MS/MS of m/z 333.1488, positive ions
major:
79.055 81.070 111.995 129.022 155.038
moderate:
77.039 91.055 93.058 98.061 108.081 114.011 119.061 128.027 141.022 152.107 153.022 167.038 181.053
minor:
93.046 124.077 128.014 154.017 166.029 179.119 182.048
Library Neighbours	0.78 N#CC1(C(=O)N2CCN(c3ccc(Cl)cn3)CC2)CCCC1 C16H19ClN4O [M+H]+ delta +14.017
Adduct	[M+H]+
Formula	C17H21ClN4O
Fragments	155.038 C7H8ClN2+, 129.022 C5H6ClN2+, 81.070 C6H9+
Rdbe	9
Groups	amide, nitrile, pyridine, piperazine, aryl chloride
Smiles	N#CC1(C(=O)N2CCN(c3ccc(Cl)cn3)CC2)CCCCC1
Name	1-[4-(5-chloropyridin-2-yl)piperazine-1-carbonyl]cyclohexane-1-carbonitrile
Instrument	Bruker timsTOF Pro 2
Collision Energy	60 eV
Ccs	174.0
